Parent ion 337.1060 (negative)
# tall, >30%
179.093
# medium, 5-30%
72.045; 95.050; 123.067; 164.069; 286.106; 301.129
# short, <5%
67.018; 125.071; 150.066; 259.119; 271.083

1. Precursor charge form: [M+Cl]-
2. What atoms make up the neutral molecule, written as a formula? C15H18N4O3
3. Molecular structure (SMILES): Cc1cc(C(=O)Nc2nn(C)c3c2CC(C)C(=O)N3)c(C)o1
4. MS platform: Orbitrap ID-X
5. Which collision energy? NCE 60
